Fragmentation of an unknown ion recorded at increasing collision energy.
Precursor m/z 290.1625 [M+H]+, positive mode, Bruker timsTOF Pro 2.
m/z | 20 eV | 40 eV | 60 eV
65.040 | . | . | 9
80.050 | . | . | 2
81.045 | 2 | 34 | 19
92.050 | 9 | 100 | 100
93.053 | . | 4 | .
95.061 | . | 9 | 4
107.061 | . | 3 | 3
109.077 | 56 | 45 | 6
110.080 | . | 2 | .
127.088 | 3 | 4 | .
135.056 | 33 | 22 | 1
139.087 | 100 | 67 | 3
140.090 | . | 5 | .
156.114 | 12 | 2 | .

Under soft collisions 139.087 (C7H11N2O+) leads; under hard collisions 92.050 (C6H6N+) leads.
Fragments	156.114 C7H14N3O+, 139.087 C7H11N2O+, 135.056 C7H7N2O+, 109.077 C6H9N2+, 92.050 C6H6N+, 81.045 C4H5N2+
Formula	C14H19N5O2
Smiles	COCCn1cc(CNC(=O)NCc2ccccn2)cn1
